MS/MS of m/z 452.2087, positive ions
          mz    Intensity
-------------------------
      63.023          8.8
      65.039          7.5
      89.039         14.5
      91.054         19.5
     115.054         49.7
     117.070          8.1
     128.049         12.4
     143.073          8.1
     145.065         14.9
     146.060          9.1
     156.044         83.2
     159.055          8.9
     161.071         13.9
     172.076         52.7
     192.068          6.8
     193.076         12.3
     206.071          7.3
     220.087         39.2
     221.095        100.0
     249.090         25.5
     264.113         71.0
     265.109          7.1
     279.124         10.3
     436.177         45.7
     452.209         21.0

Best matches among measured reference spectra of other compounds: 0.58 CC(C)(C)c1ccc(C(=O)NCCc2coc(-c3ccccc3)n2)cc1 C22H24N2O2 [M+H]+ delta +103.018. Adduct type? [M+H]+. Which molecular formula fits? C27H25N5O2. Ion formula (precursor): C27H26N5O2+. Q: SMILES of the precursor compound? COc1ccc2c(Nc3cc(NC(=O)c4cccc(C(C)(C)C#N)c4)ccc3C)ncnc2c1. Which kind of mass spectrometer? Orbitrap ID-X, MSn scans merged into one pseudo-MS2. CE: NCE 20/40/60 merged.
